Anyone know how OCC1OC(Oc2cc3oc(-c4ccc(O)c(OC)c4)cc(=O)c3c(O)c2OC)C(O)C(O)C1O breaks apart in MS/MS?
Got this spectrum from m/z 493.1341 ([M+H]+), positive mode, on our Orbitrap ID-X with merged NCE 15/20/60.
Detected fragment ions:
**s (>30%)** 316.0583, 331.0814
**m (5-30%)** 301.0351, 493.1344
**w (<5%)** 168.0058, 186.0164, 273.0400
